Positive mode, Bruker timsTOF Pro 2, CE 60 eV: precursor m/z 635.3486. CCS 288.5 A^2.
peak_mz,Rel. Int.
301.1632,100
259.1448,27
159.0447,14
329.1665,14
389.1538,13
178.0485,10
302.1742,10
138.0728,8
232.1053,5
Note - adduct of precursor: [2M+Na]+
Best-fit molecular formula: C14H22N6O2
Formula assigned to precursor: C28H44N12NaO4+
Compound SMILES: C(C)(C)N1CC(C(=O)N2CCCC2c2nnn[nH]2)CCC1=O
